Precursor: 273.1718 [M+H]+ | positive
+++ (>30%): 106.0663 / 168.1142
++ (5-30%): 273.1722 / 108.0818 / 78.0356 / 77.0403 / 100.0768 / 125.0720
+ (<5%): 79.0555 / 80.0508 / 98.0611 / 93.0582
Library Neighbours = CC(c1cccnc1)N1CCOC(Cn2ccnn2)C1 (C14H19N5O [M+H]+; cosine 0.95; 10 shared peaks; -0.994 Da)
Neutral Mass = 272.1637
Formula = C15H20N4O
Fragments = 168.1142 C8H14N3O+, 125.0720 C6H9N2O+, 108.0818 C7H10N+, 106.0663 C7H8N+, 100.0768 C5H10NO+, 78.0356 C5H4N+, 77.0403 C6H5+
Diagnostic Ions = 100.0768 = methylene-morpholinium
Smiles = CC(c1cccnc1)N1CCOC(Cn2cccn2)C1
Name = 2-[(1H-pyrazol-1-yl)methyl]-4-[1-(pyridin-3-yl)ethyl]morpholine
Instrument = Bruker timsTOF Pro 2
Collision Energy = stepped 20/40/60 eV
Ccs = 161.2
